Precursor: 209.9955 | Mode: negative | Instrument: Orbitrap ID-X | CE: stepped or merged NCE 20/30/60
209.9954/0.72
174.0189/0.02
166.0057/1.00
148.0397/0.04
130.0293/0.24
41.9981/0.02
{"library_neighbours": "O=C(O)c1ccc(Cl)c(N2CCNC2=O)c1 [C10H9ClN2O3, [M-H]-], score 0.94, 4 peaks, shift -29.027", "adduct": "[M-H]-", "formula": "C9H6ClNO3", "smiles": "O=C1Cc2cc(C(=O)O)c(Cl)cc2N1"}
